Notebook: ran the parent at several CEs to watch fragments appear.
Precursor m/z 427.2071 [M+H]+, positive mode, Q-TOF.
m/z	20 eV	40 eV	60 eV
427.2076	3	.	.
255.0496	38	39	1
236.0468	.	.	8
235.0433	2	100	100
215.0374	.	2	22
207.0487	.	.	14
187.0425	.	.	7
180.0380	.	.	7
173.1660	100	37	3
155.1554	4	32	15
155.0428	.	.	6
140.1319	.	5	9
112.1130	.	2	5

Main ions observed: 255.0496 C10H6F3N4O+, 173.1660 C9H21N2O+, 155.1554 C9H19N2+
Q: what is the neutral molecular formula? C19H25F3N6O2
Please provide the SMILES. CC1CN(CC(C)(C)O)CCN1C(=O)Nc1ccn(-c2ncccc2C(F)(F)F)n1
